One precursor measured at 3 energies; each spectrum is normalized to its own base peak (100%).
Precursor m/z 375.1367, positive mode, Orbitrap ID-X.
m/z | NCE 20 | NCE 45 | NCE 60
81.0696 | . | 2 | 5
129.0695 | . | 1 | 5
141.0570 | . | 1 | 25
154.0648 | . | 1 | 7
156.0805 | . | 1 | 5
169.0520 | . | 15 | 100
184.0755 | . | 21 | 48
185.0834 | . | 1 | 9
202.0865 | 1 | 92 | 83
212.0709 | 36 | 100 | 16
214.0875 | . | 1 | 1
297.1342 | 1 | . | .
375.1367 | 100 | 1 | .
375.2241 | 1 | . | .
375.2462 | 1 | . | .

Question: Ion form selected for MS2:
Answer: [M+H]+
Question: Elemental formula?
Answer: C19H22N2O4S
Question: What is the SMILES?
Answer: COc1ccc(-c2cncc(C(=O)NCC3CCS(=O)(=O)CC3)c2)cc1
